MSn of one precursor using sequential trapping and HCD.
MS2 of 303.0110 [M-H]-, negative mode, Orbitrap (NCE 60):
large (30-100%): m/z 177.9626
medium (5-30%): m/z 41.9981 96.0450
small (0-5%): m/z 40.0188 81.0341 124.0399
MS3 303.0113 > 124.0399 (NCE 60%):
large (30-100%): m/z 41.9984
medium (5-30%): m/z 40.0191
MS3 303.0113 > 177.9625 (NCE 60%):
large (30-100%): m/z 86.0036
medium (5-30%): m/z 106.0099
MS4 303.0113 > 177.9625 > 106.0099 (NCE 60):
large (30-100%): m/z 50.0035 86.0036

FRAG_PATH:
C12H10Cl2FN2O2- -(C6H4Cl2FN)-> C6H6NO2-
C12H10Cl2FN2O2- -(C6H7NO2)-> C6H3Cl2FN- -(Cl2H2)-> C6HFN-
Molecular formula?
C12H11Cl2FN2O2
Tentative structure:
O=C1CCCC(C(=O)Nc2cc(Cl)c(F)c(Cl)c2)N1
